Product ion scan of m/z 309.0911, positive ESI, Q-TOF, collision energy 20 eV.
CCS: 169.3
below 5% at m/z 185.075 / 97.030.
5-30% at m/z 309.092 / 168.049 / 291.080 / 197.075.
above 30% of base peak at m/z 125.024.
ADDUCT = [M+H]+
FORMULA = C14H16N2O4S
FRAGMENTS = 291.080 C14H15N2O3S+; 197.075 C9H13N2OS+; 185.075 C8H13N2OS+; 168.049 C8H10NOS+; 125.024 C6H5O3+
GROUPS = carboxylic acid, amide, furan, thiazole
SMILES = CC(C)(C)c1nc(C(=O)NCc2ccc(C(=O)O)o2)cs1
